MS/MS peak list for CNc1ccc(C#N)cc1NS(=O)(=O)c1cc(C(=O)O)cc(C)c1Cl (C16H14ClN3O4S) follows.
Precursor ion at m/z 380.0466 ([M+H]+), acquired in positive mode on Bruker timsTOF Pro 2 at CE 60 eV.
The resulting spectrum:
strong (>30%): 132.0562 147.0795 129.0453 146.0720
medium (5-30%): 105.0451 119.0605 131.0598 103.0423
